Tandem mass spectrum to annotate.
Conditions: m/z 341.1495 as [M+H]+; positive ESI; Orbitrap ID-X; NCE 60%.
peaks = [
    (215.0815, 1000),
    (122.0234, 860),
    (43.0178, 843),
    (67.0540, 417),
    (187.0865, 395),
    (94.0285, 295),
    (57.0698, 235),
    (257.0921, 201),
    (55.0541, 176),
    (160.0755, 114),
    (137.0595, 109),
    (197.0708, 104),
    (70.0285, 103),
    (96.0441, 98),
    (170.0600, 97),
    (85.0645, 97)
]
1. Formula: C19H20N2O4
2. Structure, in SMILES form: c1(NC(=O)c2ccnc(OC3CCOCC3)c2)ccc(C(C)=O)cc1
